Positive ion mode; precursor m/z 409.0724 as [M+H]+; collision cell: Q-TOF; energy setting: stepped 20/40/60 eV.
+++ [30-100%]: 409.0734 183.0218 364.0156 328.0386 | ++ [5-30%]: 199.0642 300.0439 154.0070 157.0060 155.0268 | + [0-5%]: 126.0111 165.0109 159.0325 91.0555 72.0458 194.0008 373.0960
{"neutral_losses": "C2H7N (dimethylamine or ethylamine) to 364.0156", "formula": "C19H18Cl2N2O4", "smiles": "C(=O)(Cc1cc(Cl)c2c(c1)OCCO2)Nc1cc(C(=O)N(C)C)ccc1Cl"}
